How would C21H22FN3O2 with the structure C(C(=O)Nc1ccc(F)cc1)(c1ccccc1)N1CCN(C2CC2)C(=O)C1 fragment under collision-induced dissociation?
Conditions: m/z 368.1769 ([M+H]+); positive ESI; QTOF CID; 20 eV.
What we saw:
{"peakList": [[113.108, 0.12], [139.088, 0.37], [140.095, 0.21], [150.036, 0.16], [200.088, 0.19], [201.140, 0.08], [228.082, 0.24], [229.134, 1.00], [230.098, 0.14], [271.125, 0.10], [340.183, 0.88], [368.178, 0.61]]}
Collision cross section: 194.6
